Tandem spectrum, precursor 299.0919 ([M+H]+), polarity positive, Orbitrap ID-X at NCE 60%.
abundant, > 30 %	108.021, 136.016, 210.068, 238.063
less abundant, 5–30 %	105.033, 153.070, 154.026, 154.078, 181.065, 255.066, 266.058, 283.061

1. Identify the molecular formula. C17H14O5
2. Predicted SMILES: COc1cc2oc(-c3ccccc3)cc(=O)c2c(O)c1OC
3. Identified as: Mosloflavone
